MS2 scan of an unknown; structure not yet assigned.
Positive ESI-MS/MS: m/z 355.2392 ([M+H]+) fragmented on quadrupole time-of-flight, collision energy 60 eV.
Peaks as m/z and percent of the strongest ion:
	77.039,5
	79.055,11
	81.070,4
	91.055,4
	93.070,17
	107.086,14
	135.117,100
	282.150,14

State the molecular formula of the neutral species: C22H30N2O2. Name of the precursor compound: N-[3-(diethylcarbamoyl)phenyl]adamantane-1-carboxamide. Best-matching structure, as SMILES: CCN(CC)C(=O)c1cccc(NC(=O)C23CC4CC(CC(C4)C2)C3)c1.
